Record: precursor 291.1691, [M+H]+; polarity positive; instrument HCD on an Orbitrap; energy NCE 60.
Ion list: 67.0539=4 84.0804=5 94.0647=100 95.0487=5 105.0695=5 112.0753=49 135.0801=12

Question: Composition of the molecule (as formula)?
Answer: C16H22N2O3
Question: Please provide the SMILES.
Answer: COc1cccc(CCNC(=O)C2CC3OCCC3N2)c1
